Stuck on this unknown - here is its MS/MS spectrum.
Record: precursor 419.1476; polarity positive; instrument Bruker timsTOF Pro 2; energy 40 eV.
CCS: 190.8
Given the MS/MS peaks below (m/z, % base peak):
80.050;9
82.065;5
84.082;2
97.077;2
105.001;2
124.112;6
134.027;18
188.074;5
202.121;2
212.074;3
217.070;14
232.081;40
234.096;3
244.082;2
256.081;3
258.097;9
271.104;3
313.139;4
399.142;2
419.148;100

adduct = [M+H]+
formula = C16H21F3N6O2S
smiles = C1CN(S(=O)(=O)C2CC2)CCC1Nc1nn2c(C(F)(F)F)nnc2c(C)c1C
